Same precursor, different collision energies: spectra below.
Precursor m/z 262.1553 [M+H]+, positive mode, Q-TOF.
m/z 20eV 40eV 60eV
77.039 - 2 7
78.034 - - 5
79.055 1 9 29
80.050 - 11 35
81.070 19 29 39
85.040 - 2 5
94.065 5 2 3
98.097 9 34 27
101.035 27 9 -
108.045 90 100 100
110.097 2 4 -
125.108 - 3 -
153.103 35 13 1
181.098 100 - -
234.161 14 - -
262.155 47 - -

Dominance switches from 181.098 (C9H13N2O2+) to 108.045 (C6H6NO+) across the collision energy range.
FORMULA	C14H19N3O2
SMILES	Cn1cccc1C(=O)N1CC(=O)NC2CCCCC21
